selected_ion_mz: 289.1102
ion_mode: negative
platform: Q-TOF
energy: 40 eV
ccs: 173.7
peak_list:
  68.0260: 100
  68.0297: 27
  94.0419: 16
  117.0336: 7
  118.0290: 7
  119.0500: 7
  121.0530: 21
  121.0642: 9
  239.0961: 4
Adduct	[M-H]-
Neutral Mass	290.1179
Formula	C14H15FN4O2
Fragments	119.0500 C8H7O-, 117.0336 C8H5O-, 68.0260 C2H2N3-
Rdbe	9
Groups	amide, benzene ring, aryl fluoride
Name	N-[3-(2-fluorophenyl)oxetan-3-yl]-2-(1H-1,2,4-triazol-1-yl)propanamide
Smiles	CC(C(=O)NC1(c2ccccc2F)COC1)n1cncn1
